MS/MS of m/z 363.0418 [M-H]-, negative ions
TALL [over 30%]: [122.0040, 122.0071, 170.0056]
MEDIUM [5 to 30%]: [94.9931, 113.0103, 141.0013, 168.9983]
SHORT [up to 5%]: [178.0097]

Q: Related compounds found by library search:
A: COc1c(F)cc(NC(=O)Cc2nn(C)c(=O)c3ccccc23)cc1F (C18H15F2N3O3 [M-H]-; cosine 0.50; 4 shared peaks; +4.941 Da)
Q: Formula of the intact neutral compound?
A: C17H11F3N2O2S
Q: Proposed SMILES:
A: COc1c(F)cc(NC(=O)c2cnc(-c3ccccc3F)s2)cc1F
Q: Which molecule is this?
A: N-(3,5-difluoro-4-methoxyphenyl)-2-(2-fluorophenyl)-1,3-thiazole-5-carboxamide
Q: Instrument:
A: Bruker timsTOF Pro 2
Q: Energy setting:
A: 60 eV
Q: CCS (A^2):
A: 181.9
